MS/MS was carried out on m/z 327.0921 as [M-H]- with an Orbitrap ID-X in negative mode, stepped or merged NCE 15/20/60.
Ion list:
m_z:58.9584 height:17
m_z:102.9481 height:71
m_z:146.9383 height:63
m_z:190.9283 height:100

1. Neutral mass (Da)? 328.0994
2. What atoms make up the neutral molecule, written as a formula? C16H16N4O2S
3. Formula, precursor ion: C16H15N4O2S-
